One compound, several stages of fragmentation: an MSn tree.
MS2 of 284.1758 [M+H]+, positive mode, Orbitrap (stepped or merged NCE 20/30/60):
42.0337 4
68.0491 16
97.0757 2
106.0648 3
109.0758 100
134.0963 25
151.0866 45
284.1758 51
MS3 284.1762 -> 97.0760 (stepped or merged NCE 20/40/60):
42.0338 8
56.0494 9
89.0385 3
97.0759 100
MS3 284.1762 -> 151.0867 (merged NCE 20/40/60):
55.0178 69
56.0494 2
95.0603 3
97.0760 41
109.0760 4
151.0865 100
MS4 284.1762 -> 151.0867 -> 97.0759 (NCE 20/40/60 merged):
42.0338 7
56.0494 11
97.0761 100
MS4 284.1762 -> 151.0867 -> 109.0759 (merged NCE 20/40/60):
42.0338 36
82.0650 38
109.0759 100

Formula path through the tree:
C17H22N3O+ -(C12H13NO)-> C5H9N2+
C17H22N3O+ -(C9H11N)-> C8H11N2O+ -(C3H2O)-> C5H9N2+
C17H22N3O+ -(C9H11N)-> C8H11N2O+ -(C2H2O)-> C6H9N2+
{"formula": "C17H21N3O", "smiles": "Cc1n[nH]c(C)c1CCC(=O)N1CC(C)c2ccccc21"}
